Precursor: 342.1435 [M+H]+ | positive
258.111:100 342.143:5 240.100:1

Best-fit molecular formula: C16H18F3N3O2
functional_groups: alcohol, tertiary amine, benzene ring, pyrrolidine, trifluoromethyl
Propose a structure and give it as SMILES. Cc1noc(C2CC(O)CN2CCc2cccc(C(F)(F)F)c2)n1
Instrument: Bruker timsTOF Pro 2
Collision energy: 20 eV
